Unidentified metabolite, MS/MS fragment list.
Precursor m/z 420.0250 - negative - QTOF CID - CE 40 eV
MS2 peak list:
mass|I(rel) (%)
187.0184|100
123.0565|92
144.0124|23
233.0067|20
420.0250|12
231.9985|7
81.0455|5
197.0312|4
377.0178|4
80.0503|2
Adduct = [M-H]-
Formula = C18H16ClN3O3S2
Smiles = c1(NS(=O)(=O)c2cc(C(N)=O)n(C)c2)ccccc1Sc1ccc(Cl)cc1
Name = 4-({2-[(4-chlorophenyl)sulfanyl]phenyl}sulfamoyl)-1-methyl-1H-pyrrole-2-carboxamide
